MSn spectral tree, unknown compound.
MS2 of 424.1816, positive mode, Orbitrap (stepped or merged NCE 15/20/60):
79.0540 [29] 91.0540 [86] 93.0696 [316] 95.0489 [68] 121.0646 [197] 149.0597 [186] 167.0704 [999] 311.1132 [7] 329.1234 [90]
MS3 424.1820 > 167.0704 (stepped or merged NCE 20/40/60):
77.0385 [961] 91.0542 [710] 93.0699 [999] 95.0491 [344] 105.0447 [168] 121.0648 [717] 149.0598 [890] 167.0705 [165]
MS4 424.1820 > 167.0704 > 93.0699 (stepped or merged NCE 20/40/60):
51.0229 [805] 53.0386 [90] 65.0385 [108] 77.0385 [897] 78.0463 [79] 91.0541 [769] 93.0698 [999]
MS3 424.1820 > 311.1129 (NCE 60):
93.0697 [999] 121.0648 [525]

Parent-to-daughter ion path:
C17H30NO11+ -(C8H19NO8)-> C9H11O3+ -(C2H2O3)-> C7H9+
C17H30NO11+ -(C2H11NO4)-> C15H19O7+
{"adduct": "[M+NH4]+", "formula": "C17H26O11", "class": "Lipids and lipid-like molecules > Prenol lipids > Terpene glycosides", "name": "8-O-Acetylharpagide", "smiles": "CC(=O)OC1(C)CC(O)C2(O)C=COC(OC3OC(CO)C(O)C(O)C3O)C12"}
